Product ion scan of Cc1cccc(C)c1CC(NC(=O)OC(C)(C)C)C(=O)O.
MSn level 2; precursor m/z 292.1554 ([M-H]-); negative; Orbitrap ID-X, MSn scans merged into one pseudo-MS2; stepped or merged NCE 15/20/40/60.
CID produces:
mz | Abund
41.9983 | 0.38
98.9962 | 0.07
119.0865 | 0.81
131.0867 | 0.02
175.0763 | 0.34
218.0814 | 1.00
